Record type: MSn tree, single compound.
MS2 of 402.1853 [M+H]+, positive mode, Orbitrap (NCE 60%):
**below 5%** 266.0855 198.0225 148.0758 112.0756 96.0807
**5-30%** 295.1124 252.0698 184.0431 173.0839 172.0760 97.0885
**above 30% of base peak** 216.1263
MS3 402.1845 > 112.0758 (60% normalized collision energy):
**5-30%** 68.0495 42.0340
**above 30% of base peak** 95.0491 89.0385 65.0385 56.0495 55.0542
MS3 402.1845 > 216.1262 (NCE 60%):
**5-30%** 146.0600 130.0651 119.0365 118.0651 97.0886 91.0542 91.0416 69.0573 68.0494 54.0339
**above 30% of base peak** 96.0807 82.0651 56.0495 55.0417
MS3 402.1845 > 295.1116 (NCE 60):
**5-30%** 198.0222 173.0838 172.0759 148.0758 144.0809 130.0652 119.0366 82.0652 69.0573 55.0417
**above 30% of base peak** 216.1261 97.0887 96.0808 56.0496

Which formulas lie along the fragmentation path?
C21H28N3O3S+ -(C15H18N2O2S)-> C6H10NO+
C21H28N3O3S+ -(C8H12NO2S)-> C13H16N2O+
C21H28N3O3S+ -(C7H9N)-> C14H19N2O3S+
What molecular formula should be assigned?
C21H27N3O3S
Write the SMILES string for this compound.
Cc1cccc(CCN2CCC(C(=O)c3ccc(NS(C)(=O)=O)cc3)CC2)n1
